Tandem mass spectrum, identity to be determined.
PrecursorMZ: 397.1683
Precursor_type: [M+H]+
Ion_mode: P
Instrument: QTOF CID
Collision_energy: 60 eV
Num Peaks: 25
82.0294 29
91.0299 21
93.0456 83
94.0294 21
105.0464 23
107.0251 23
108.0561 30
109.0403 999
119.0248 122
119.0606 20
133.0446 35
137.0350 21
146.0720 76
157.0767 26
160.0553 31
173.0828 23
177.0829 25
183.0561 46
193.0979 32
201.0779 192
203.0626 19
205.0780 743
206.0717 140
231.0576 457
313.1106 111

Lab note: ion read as [M+H]+, so M = 397.1683 - 1.0073 = 396.1610 Da.
121 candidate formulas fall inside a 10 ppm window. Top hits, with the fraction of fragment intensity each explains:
C22H25N2O3P +1.9 ppm, 98%
C21H24N4O2S -2.5 ppm, 100%
C12H26FN8O2PS -2.7 ppm, 99%
C12H23F2N8O3P +2.9 ppm, 99%
C21H21FN4O3 +3.2 ppm, 100%
NOTE: C21H21FN4O3 and C21H24N4O2S tie on coverage -> reporting C21H21FN4O3 (+3.2 ppm, RDBE 13)
Sub-formulas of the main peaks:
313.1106 C16H14FN4O2+, loss of C5H8O
231.0576 C12H8FN2O2+, loss of C9H14N2O
205.0780 C11H10FN2O+, loss of C10H12N2O2
160.0553 C10H7FN+, loss of C11H15N3O3
We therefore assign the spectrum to Cc1c(C(=O)Nc2ccc(Oc3ccc(F)cc3)nc2)cnn1C1CCOCC1, a compound of formula C21H21FN4O3.
